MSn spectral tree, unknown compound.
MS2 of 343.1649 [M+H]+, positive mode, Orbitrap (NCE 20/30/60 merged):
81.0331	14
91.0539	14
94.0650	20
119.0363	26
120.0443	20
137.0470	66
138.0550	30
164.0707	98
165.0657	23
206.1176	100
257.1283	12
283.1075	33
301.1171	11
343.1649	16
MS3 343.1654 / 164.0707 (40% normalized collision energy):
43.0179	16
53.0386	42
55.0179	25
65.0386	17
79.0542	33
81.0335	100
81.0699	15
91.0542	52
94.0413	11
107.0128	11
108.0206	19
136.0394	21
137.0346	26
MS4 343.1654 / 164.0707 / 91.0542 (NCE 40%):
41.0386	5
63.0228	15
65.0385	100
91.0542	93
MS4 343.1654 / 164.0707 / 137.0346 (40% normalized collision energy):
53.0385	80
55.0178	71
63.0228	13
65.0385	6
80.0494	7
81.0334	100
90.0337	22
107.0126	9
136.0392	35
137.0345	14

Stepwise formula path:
C19H23N2O4+, minus C10H13NO2 gives C9H10NO2+, minus C2H3NO2 gives C7H7+
Formula	C19H22N2O4
Smiles	CCOc1cc(C=NNc2ccccc2C(=O)O)ccc1OC(C)C
